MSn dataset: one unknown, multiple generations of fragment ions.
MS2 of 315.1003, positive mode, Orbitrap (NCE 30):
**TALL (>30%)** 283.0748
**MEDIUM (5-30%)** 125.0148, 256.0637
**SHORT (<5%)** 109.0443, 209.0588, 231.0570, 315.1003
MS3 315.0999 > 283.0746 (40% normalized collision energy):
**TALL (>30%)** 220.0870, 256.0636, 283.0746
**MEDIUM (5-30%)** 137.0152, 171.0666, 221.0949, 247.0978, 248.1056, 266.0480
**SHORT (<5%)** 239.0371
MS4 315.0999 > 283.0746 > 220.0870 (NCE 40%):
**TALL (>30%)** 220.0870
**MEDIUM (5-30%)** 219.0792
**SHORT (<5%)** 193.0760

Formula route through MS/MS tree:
C16H16ClN4O+ -(CH4O)-> C15H12ClN4+
Ion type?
[M+H]+
What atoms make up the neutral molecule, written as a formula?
C16H15ClN4O
Top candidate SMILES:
COC(CNc1ncnc2ncccc12)c1ccccc1Cl
